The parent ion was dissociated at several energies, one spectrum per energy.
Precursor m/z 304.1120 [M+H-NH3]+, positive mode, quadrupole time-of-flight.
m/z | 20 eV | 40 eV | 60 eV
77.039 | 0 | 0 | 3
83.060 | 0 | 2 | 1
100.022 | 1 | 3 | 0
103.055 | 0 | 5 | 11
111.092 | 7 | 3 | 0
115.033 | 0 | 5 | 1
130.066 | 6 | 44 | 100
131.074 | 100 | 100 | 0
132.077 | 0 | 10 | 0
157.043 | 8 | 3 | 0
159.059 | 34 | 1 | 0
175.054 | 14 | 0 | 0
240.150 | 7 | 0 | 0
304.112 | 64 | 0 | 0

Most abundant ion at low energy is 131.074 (C9H9N+); at high energy it is 130.066 (C9H8N+).
fragments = 131.074 C9H9N+; 130.066 C9H8N+; 103.055 C8H7+
formula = C15H20N4O2S
smiles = CCn1cc(S(=O)(=O)NC2Cc3ccccc3C2N)nc1C
